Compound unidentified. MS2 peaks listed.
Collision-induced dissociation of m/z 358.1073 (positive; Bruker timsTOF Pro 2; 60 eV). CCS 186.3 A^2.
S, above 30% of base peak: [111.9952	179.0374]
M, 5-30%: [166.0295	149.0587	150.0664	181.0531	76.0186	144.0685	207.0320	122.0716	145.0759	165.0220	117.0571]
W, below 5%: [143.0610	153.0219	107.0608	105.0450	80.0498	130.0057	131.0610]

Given [M+H]+, one obtains M = 358.1073 - 1.0073 = 357.1000 Da.
Taking C17H16ClN5O2 from the 100 candidates at 10 ppm (+2.2 ppm error, RDBE 12).
Peak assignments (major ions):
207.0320 C10H8ClN2O+, loss of C7H9N3O
181.0531 C9H10ClN2+, loss of C8H7N3O2
179.0374 C9H8ClN2+, loss of C8H9N3O2
150.0664 C7H8N3O+, loss of C10H9ClN2O
144.0685 C9H8N2+, loss of C8H9ClN3O2
These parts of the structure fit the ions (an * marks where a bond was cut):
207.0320 *C(=O)c1c(CC)nc2ccc(Cl)cn12
181.0531 *c1c(CC)nc2ccc(Cl)cn12
179.0374 *c1c(CC)nc2ccc(Cl)cn12
150.0664 *N1CCc2n[nH]c(=O)cc2C1
The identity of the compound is CCc1nc2ccc(Cl)cn2c1C(=O)N1CCc2n[nH]c(=O)cc2C1, formula C17H16ClN5O2.
